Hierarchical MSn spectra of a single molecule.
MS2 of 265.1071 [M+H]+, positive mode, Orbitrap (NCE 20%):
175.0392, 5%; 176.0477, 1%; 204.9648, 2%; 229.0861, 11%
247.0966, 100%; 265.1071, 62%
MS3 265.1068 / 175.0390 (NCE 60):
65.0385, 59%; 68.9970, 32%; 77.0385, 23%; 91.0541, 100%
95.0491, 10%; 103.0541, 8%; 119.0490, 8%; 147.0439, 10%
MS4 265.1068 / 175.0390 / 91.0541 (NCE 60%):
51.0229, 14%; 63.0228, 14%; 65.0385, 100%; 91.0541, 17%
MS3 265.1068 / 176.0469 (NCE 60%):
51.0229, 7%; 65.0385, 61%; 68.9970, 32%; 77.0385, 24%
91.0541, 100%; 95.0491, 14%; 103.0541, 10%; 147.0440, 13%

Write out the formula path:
C14H17O5+, minus C4H10O2 gives C10H7O3+
C14H17O5+, minus C4H9O2 gives C10H8O3+
formula: C14H16O5
class: Phenylpropanoids and polyketides > Coumarins and derivatives
smiles: CC(C)(O)C(O)Cc1cc2ccc(=O)oc2cc1O
name: (+)-Peusedanol
